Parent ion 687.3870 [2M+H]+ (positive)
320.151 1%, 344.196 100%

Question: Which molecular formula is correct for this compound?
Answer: C19H25N3O3
Question: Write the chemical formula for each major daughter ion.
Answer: 344.196 C19H26N3O3+
Question: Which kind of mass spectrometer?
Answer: Bruker timsTOF Pro 2
Question: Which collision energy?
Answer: 20 eV
Question: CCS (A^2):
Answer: 260.6
